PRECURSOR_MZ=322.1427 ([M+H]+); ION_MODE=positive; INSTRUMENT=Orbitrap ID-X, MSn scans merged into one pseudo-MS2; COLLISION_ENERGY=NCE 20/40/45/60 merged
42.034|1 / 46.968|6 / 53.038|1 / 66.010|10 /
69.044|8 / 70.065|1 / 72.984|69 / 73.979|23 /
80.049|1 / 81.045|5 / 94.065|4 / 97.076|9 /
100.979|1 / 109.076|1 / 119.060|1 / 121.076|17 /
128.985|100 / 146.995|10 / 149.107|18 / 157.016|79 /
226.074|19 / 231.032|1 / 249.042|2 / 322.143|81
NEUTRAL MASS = 321.1356
FORMULA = C15H20ClN5O
FRAGMENTS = 226.074 C10H13ClN3O+, 157.016 C6H6ClN2O+, 149.107 C9H13N2+, 128.985 C4H2ClN2O+, 121.076 C7H9N2+, 97.076 C5H9N2+, 81.045 C4H5N2+, 69.044 C3H5N2+
SMILES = N1(C(=O)c2c(Cl)cnn2CC)CCCC1c1ccnn1CC
NAME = 5-[1-(4-CHLORO-1-ETHYL-1H-PYRAZOLE-5-CARBONYL)PYRROLIDIN-2-YL]-1-ETHYL-1H-PYRAZOLE
